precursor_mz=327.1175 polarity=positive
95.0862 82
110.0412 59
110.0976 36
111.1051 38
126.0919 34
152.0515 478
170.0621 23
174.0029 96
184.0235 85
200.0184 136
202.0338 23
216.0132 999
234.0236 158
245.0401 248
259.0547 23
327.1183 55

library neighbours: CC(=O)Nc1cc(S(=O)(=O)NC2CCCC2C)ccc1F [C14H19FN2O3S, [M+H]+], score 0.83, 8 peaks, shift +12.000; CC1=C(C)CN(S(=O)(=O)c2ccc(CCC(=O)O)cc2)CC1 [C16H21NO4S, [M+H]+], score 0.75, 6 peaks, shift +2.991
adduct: [M+H]+
formula: C15H19FN2O3S
precursor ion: C15H20FN2O3S+
fragments: 245.0401 C9H10FN2O3S+, 234.0236 C11H8NO3S+, 216.0132 C8H7FNO3S+, 200.0184 C8H7FNO2S+, 152.0515 C8H7FNO+
rdbe: 7
groups: amide; sulfonamide; benzene ring; aryl fluoride
smiles: CC(=O)Nc1cc(S(=O)(=O)NC2CC2C2CCC2)ccc1F
instrument: Bruker timsTOF Pro 2
collision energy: 20 eV
ccs: 184.3
